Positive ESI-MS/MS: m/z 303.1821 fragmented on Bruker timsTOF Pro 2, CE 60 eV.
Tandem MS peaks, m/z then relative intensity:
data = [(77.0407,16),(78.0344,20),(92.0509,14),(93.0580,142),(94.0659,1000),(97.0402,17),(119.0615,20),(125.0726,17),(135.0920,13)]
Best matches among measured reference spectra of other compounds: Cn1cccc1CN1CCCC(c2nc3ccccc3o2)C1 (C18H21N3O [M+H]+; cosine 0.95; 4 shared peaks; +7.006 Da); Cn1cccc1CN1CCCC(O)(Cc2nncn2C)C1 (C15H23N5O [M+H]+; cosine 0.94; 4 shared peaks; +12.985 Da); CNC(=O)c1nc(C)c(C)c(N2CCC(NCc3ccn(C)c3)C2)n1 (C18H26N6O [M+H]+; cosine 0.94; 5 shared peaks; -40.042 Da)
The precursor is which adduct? [M+H]+
Predicted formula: C16H22N4O2
Annotated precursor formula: C16H23N4O2+
Known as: (2R,3R)-2-(1-ethyl-1H-imidazol-2-yl)-N-[(1-methyl-1H-pyrrol-2-yl)methyl]oxolane-3-carboxamide
Annotation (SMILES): CCn1ccnc1C1OCCC1C(=O)NCc1cccn1C
